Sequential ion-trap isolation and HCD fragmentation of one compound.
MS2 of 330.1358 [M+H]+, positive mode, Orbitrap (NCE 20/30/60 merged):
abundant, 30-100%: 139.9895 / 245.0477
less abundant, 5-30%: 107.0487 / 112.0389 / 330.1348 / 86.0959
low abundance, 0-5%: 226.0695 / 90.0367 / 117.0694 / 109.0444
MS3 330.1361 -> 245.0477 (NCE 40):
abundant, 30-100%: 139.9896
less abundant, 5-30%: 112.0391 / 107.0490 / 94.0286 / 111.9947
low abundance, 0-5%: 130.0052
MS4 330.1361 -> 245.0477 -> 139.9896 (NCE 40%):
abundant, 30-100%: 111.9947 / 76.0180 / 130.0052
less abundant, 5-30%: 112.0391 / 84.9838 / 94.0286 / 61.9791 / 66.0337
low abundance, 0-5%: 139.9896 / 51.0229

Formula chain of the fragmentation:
C18H21ClN3O+ -(C5H11N)-> C13H10ClN2O+ -(C7H7N)-> C6H3ClNO+
- Which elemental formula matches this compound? C18H20ClN3O
- Give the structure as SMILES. O=C(Nc1ccc(CN2CCCCC2)cc1)c1cccnc1Cl
